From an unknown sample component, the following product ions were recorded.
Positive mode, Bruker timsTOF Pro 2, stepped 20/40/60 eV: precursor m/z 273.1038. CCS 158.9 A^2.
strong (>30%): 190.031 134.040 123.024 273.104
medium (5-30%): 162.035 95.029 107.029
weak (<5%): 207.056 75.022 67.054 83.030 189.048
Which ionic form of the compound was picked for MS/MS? [M+H-H2O]+
Which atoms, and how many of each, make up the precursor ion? C15H14FN2O2+
Assign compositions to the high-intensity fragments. 190.031 C10H5FNO2+; 162.035 C9H5FNO+; 134.040 C8H5FN+
Candidate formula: C15H15FN2O3
RDB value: 9
Structure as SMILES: O=C(NC1CCCC1O)c1ncoc1-c1ccc(F)cc1
